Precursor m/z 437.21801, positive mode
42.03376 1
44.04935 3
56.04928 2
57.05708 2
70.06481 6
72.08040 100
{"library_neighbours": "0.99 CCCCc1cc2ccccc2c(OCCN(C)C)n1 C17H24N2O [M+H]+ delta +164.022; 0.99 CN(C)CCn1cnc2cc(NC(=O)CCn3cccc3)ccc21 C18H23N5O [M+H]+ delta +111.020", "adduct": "[M+H]+", "neutral_mass": "436.2111", "formula": "C24H28N4O4", "precursor_ion": "C24H29N4O4+", "groups": "amide; methoxy; tertiary amine; benzene ring; pyrazole", "name": "chroman 1", "smiles": "COc1ccc2c(c1)CC(C(=O)Nc1ccc(-c3cn[nH]c3)cc1OCCN(C)C)CO2", "instrument": "Orbitrap ID-X", "collision_energy": "NCE 60"}
